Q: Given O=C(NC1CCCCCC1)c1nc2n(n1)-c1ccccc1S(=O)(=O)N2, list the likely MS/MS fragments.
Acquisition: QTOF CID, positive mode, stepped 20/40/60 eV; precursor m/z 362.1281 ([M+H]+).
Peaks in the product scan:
# over 30%
362.129 [C16H20N5O3S+]	266.036 [C9H8N5O3S+]	249.009 [C9H5N4O3S+]
# 5 to 30%
267.032	185.047 [C9H5N4O+]	157.052 [C8H5N4+]	145.041	90.035
# up to 5%
223.030	201.041	165.996	132.057	117.046
Collision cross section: 189.2
